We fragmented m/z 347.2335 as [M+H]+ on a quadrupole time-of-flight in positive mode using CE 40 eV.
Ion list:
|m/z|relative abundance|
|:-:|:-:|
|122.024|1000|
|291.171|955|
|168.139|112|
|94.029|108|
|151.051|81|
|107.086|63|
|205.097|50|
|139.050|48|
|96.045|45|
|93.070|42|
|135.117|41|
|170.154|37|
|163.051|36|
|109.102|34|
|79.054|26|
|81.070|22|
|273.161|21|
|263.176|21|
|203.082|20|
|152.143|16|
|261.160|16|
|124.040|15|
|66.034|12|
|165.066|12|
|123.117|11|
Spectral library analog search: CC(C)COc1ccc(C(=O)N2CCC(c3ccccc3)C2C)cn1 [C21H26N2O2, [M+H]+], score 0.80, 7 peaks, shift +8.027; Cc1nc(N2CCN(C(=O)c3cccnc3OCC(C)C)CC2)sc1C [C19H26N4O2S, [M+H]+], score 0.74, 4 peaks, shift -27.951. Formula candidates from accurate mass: C20H30N2O3 (+1.7 ppm), C19H35ClO3 (-3.6 ppm), C18H27FN6 (-5.5 ppm); 20 CHNOPSFCl formulas within 10 ppm. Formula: C20H30N2O3. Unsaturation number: 7. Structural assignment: CCC(C)Oc1cc(C(=O)N2CCC(C3CCOCC3)CC2)ccn1.
